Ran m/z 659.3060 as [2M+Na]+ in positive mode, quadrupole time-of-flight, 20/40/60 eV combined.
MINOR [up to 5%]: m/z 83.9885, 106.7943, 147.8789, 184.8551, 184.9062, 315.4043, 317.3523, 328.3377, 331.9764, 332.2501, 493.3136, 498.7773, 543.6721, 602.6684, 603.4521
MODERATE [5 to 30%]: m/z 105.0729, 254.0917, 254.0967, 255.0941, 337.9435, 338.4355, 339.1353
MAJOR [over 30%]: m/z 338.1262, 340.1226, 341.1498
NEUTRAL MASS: 318.1580
FORMULA: C17H22N2O4
SMILES: CCOC(=O)CN(C(=O)c1cccc2oc(C)nc12)C(C)(C)C
